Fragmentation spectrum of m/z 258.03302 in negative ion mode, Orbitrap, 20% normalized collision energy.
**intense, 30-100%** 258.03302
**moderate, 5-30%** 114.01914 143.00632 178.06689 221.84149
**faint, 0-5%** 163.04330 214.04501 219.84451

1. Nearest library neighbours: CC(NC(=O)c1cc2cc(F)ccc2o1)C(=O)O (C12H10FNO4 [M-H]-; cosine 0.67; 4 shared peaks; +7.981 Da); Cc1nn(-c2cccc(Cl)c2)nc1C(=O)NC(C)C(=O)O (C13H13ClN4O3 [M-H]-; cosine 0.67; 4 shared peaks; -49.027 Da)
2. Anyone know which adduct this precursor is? [M-H]-
3. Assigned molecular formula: C11H11ClFNO3
4. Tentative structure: Cc1cc(C(=O)NC(C)C(=O)O)c(Cl)cc1F
